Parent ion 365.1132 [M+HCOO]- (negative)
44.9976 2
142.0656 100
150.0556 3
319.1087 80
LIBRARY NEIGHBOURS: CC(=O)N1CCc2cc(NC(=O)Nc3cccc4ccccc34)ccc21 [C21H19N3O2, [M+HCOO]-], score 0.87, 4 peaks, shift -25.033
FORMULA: C19H16N2O3
FRAGMENTS: 319.1087 C19H15N2O3-, 142.0656 C10H8N-
RDBE: 13
SMILES: O=C(Nc1ccc2c(c1)OCCO2)Nc1cccc2ccccc12
INSTRUMENT: Orbitrap ID-X
COLLISION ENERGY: 15% (normalized)
